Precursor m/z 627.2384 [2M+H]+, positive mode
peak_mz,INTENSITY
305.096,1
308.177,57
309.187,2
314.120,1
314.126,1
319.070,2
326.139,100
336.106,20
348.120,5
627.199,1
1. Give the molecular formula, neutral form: C15H20FNO3S
2. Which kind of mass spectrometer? Bruker timsTOF Pro 2
3. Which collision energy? 20 eV
4. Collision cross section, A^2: 237.6
